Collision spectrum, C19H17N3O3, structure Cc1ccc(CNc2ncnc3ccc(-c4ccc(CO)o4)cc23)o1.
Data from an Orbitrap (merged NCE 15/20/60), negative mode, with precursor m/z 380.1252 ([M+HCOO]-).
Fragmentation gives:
44.9977 = 6; 168.0562 = 5; 192.0560 = 3 [C12H6N3-]; 206.0715 = 2 [C13H8N3-]; 210.0664 = 3 [C12H8N3O-]; 220.0507 = 7 [C13H6N3O-]; 238.0615 = 4 [C13H8N3O2-]; 240.0769 = 6 [C13H10N3O2-]; 334.1181 = 100 [C19H16N3O3-]
